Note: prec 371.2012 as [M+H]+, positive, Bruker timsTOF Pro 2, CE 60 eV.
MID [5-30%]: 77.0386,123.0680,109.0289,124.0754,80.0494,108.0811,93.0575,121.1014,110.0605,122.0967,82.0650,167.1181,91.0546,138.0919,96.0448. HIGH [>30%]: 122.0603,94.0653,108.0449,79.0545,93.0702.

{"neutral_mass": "370.1926", "formula": "C18H30N2O4S", "fragments": "122.0603 C7H8NO+, 108.0449 C6H6NO+, 94.0653 C6H8N+, 93.0702 C7H9+, 79.0545 C6H7+", "smiles": "C1CC(C(=O)N(C)C)C2(CN(C(=O)CCCC3CCCC3)C2)S1(=O)=O", "name": "2-(4-cyclopentylbutanoyl)-N,N-dimethyl-5,5-dioxo-5lambda6-thia-2-azaspiro[3.4]octane-8-carboxamide"}
